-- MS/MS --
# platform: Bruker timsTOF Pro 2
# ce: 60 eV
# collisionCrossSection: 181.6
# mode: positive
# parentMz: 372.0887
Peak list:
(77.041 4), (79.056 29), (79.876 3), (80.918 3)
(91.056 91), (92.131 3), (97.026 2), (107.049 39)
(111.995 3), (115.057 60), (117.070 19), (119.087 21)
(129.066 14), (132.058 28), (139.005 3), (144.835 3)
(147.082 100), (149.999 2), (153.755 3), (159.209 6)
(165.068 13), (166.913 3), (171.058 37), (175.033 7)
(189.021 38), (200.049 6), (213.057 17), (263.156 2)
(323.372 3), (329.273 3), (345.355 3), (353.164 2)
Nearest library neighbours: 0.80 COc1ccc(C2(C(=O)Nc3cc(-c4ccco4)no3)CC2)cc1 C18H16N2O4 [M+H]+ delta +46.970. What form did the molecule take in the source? [M+H]+. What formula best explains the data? C17H16F3NO3S. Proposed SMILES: O=S(=O)(NCC1CCOc2ccccc21)c1ccccc1C(F)(F)F.
